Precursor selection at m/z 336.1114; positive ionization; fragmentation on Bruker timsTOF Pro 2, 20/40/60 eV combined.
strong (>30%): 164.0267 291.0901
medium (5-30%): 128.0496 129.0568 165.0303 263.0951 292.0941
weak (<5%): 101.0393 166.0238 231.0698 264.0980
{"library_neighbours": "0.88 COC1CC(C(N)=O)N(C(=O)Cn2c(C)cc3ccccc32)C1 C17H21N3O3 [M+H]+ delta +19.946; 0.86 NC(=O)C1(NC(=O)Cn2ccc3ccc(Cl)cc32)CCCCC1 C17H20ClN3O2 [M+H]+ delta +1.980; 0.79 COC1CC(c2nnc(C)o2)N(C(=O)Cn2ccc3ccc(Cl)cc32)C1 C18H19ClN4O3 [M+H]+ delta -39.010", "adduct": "[M+H]+", "neutral_mass": "335.1037", "formula": "C16H18ClN3O3", "fragments": "291.0901 C15H16ClN2O2+, 164.0267 C9H7ClN+, 128.0496 C9H6N+", "neutral_losses": "CH3NO (formamide (or NH3 + CO)) to 291.0901", "smiles": "COC1CC(C(N)=O)N(C(=O)Cn2ccc3ccc(Cl)cc32)C1", "name": "(2S,4S)-1-[2-(6-chloro-1H-indol-1-yl)acetyl]-4-methoxypyrrolidine-2-carboxamide"}
